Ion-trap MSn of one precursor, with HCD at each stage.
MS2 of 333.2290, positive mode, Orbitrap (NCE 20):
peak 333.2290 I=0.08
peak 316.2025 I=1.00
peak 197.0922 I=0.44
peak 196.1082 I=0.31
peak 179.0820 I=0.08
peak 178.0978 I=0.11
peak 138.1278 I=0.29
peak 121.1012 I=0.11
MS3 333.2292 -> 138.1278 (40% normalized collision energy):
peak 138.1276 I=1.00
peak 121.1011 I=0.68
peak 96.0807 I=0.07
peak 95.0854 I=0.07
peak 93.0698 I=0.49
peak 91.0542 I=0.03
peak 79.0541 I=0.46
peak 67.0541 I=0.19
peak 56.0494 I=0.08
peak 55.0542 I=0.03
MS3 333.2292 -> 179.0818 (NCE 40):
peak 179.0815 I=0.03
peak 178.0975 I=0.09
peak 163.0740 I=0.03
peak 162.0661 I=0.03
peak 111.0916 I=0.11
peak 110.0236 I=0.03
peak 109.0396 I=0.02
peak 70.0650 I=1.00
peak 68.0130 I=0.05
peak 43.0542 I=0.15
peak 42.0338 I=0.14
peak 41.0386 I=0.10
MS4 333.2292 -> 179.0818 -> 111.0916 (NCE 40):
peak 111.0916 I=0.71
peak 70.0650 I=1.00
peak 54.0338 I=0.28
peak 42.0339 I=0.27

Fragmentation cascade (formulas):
C18H29N4O2+ -(C9H13N3O2)-> C9H16N+
C18H29N4O2+ -(C9H18N2)-> C9H11N2O2+ -(C3O2)-> C6H11N2+
Adduct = [M+H]+
Formula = C18H28N4O2
Smiles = Cc1nc(C(C)C)[nH]c(=O)c1C(=O)NC1C2CCCC1CC(N)C2
